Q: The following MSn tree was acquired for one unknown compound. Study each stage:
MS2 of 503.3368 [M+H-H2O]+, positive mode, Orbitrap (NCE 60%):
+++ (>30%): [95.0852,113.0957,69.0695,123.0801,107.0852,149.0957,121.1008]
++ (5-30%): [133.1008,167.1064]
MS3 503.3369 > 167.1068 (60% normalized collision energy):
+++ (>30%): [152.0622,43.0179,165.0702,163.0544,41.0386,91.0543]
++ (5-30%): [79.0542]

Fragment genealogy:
C30H47O6+ -(C20H32O4)-> C10H15O2+
Q: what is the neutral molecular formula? C30H48O7. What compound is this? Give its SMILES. CC(C)(O)CCC(=O)C(C)(O)C1C(O)CC2(C)C3CC=C4C(CC(O)C(O)C4(C)C)C3(C)C(=O)CC12C. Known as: Cucurbitacin IIb. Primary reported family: Cucurbitaceae.
